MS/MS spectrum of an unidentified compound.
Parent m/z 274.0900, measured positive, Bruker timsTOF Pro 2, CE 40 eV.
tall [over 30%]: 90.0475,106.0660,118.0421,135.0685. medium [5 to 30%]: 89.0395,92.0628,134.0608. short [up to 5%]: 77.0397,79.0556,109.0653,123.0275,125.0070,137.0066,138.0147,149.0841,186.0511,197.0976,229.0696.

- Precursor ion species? [M+H]+
- Which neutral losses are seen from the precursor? CH3NO (formamide (or NH3 + CO)) to 229.0696
- Write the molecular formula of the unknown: C15H15NO2S
- SMILES: c1(SCc2ccc(C(N)=O)cc2)cccc(OC)c1
- Best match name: 4-{[(3-methoxyphenyl)sulfanyl]methyl}benzamide
